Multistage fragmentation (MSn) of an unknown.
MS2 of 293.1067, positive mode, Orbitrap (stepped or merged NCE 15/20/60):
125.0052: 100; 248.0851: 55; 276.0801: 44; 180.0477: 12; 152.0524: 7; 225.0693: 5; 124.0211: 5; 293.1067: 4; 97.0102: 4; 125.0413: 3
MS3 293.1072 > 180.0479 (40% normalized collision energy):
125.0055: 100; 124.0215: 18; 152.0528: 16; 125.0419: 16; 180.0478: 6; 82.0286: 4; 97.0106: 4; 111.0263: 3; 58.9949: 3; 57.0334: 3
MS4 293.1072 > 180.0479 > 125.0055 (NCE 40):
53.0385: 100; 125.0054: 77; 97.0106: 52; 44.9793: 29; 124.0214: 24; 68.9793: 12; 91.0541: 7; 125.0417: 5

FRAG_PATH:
C13H17N4O2S+ -(C4H7N3O)-> C9H10NOS+ -(C3H5N)-> C6H5OS+
Q: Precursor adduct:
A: [M+H]+
Q: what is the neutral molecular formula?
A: C13H16N4O2S
Q: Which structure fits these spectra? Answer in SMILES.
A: Cc1csc(C(=O)NC(C)(Cn2cccn2)C(N)=O)c1
